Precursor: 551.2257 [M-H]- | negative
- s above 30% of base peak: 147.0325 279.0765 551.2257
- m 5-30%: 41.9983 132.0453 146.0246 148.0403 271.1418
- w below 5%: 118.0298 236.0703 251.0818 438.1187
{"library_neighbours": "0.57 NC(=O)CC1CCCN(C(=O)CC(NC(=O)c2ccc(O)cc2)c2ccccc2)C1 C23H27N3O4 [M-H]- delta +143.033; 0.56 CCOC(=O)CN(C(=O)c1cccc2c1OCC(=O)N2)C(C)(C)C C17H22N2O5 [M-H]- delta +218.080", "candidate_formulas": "C27H38ClFN4O3S (-1.3 ppm), C30H31F3N4O3 (-3.3 ppm), C16H33F4N10O5P (+3.7 ppm), C22H42Cl2N8S2 (-3.8 ppm); 218 CHNOPSFCl formulas within 5 ppm", "formula": "C30H31F3N4O3", "fragments": "279.0765 C16H11N2O3-, 148.0403 C8H6NO2-, 132.0453 C8H6NO-", "class": "Benzenoids > Benzene and substituted derivatives > Anilides", "smiles": "CCN1CCN(Cc2ccc(C(=O)Nc3ccc(C)c(Oc4ccc5c(c4)CC(=O)N5)c3)cc2C(F)(F)F)CC1", "name": "DDR1-IN-1", "instrument": "Orbitrap ID-X, MSn scans merged into one pseudo-MS2", "collision_energy": "NCE 20/40/60 merged"}
